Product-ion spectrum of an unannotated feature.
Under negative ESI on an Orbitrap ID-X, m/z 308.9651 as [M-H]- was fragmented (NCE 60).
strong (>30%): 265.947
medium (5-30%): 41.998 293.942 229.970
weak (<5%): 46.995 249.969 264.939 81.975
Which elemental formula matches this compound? C13H8Cl2N2OS. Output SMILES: CSc1cc(-c2ccc(Cl)cc2Cl)[nH]c(=O)c1C#N.
